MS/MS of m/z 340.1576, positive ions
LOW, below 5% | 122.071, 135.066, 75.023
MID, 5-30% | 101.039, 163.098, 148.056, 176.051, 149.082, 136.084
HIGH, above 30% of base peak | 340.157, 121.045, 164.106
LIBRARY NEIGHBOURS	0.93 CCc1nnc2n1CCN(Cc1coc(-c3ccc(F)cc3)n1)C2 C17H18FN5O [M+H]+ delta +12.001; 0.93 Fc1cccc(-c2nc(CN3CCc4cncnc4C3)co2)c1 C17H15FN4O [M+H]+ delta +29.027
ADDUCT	[M+H]+
FORMULA	C18H18FN5O
GROUPS	tertiary amine, benzene ring, aryl fluoride
SMILES	Fc1ccc(-c2nc(CN3CCn4c(nnc4C4CC4)C3)co2)cc1
INSTRUMENT	Bruker timsTOF Pro 2
COLLISION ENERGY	stepped 20/40/60 eV
CCS	175.1
